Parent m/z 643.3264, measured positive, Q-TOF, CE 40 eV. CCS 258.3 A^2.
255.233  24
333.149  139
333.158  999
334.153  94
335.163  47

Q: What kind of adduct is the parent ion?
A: [2M+Na]+
Q: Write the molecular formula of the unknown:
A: C19H22N2O2
Q: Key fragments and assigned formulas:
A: 333.158 C19H22N2NaO2+
